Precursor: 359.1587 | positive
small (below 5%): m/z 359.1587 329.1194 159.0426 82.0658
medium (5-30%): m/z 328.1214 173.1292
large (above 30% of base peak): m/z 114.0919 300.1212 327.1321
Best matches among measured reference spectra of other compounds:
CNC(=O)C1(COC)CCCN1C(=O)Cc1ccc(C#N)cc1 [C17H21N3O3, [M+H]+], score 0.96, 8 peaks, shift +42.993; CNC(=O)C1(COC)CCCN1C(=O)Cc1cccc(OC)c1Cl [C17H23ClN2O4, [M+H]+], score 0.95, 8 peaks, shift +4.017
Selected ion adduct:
[M+H]+
State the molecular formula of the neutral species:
C17H21F3N2O3
Detected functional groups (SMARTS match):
amide; methoxy; benzene ring; pyrrolidine; trifluoromethyl
Which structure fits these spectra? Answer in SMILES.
CNC(=O)C1(COC)CCCN1C(=O)Cc1ccccc1C(F)(F)F
MS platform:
Bruker timsTOF Pro 2
Energy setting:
20 eV
Collision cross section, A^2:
175.0
